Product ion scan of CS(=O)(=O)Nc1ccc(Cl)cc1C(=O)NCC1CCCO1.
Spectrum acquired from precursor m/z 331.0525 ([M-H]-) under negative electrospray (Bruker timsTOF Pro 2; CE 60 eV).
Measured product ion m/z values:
76.9701:7[CHO2S-] 123.9952:8[C6H3ClN-] 125.0035:24 126.0110:100[C6H5ClN-] 151.0064:19[C7H4ClN2-] 169.0176:3[C7H6ClN2O-] 179.0018:15[C8H4ClN2O-] 253.0761:3[C12H14ClN2O2-]
